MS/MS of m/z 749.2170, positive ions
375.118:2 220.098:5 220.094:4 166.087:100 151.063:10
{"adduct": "[2M+H]+", "formula": "C19H19ClN2O4", "fragments": "220.098 C12H14NO3+, 166.087 C9H12NO2+", "rdbe": "11", "groups": "amide, lactam, methoxy, benzene ring, aryl chloride", "smiles": "COc1cc(OC)ccc1N1CC(C(=O)Nc2ccc(Cl)cc2)CC1=O", "instrument": "Bruker timsTOF Pro 2", "collision_energy": "60 eV", "ccs": "276.3"}
